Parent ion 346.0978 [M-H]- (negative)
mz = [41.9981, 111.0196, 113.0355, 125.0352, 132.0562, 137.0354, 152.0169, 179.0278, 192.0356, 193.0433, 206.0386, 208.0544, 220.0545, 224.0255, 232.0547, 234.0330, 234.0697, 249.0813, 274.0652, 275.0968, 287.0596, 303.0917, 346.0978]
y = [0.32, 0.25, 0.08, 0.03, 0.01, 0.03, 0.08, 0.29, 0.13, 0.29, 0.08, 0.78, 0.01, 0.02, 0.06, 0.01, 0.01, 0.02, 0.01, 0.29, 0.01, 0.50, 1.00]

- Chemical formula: C15H17N5O3S
- Parent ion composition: C15H16N5O3S-
- Which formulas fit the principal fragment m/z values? 303.0917 C14H15N4O2S-, 275.0968 C13H15N4OS-, 208.0544 C9H10N3OS-, 206.0386 C9H8N3OS-, 193.0433 C9H9N2OS-, 179.0278 C8H7N2OS-, 111.0196 C4H3N2O2-, 41.9981 CNO-
- What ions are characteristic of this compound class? 41.9981 = cyanate
- Please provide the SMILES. Cc1sc2nc(CN3CCN4C(=O)NC(=O)C4C3)[nH]c(=O)c2c1C
- Instrument: Orbitrap ID-X
- Which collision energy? stepped or merged NCE 20/30/60
